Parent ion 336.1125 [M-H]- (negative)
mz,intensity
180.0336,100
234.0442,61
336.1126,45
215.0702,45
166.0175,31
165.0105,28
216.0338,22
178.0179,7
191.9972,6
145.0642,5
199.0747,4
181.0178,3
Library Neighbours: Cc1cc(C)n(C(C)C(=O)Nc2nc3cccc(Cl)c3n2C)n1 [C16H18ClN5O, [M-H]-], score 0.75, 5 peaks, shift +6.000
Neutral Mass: 337.1193
Candidate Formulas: C16H20ClN3O3 (+1.4 ppm), C14H22ClF2N3S (+2.0 ppm), C14H16FN5O4 (+3.4 ppm), C11H18ClF2N7O (-9.4 ppm), C8H21ClFN5O6 (+9.9 ppm); 60 CHNOPSFCl formulas within 10 ppm
Formula: C16H20ClN3O3
Smiles: CC(OCC1CCCO1)C(=O)Nc1nc2cc(Cl)ccc2n1C
Name: N-(5-chloro-1-methyl-1H-1,3-benzodiazol-2-yl)-2-[(oxolan-2-yl)methoxy]propanamide
Instrument: Bruker timsTOF Pro 2
Collision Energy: 40 eV
Ccs: 183.2
